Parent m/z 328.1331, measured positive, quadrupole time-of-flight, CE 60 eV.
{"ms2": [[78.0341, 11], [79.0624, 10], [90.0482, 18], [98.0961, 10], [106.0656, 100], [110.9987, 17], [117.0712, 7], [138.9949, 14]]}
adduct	[M+H]+
candidate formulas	C14H21N3O4S (+1.7 ppm), C15H22NO5P (+6.9 ppm), C13H24F2NO2PS (+7.6 ppm), C12H20F3N3O2S (+9.1 ppm), C9H19F2N7O2S (-9.4 ppm); 50 CHNOPSFCl formulas within 10 ppm
formula	C14H21N3O4S
rdbe	6
name	4-({[(2,6-dimethylmorpholin-4-yl)sulfonyl]amino}methyl)benzamide
smiles	CC1CN(S(=O)(=O)NCc2ccc(C(N)=O)cc2)CC(C)O1
